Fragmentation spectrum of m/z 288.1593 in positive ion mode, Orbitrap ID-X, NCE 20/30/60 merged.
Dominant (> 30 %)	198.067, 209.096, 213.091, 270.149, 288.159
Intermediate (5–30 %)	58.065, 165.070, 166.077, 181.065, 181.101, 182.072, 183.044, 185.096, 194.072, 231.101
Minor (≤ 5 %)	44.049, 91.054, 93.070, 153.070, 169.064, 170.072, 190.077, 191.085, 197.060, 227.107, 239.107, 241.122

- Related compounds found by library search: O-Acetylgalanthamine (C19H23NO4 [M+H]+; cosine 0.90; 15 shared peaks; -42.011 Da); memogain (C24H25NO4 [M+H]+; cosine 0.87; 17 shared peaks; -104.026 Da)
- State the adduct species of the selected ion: [M+H]+
- Neutral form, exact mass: 287.1521
- Which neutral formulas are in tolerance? C15H23F2NS (+0.3 ppm), C17H21NO3 (-0.4 ppm), C7H19F2N7O3 (+1.0 ppm), C14H22FNO4 (-4.4 ppm); 12 CHNOPSFCl formulas within 5 ppm
- Based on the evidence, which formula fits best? C17H21NO3
- Peak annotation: 270.149 C17H20NO2+, 213.091 C14H13O2+, 198.067 C13H10O2+
- Chemical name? Epigalantamine
- Identify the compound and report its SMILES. COc1ccc2c3c1OC1CC(O)C=CC31CCN(C)C2
